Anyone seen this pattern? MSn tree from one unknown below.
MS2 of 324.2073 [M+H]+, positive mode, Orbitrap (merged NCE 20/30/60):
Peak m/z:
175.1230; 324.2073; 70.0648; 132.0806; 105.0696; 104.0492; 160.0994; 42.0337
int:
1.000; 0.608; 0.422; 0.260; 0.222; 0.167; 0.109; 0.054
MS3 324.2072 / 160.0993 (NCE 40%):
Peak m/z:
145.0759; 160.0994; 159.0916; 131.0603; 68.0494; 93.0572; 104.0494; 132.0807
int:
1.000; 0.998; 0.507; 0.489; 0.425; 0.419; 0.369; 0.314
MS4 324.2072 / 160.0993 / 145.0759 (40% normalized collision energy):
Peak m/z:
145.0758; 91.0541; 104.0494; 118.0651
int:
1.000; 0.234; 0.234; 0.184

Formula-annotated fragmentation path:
C20H26N3O+, minus C10H14NO gives C10H12N2+, minus CH3 gives C9H9N2+
Question: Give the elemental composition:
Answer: C20H25N3O
Question: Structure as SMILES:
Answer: c1(CNC(=O)CN2CCN(c3ccccc3)CC2)ccc(C)cc1
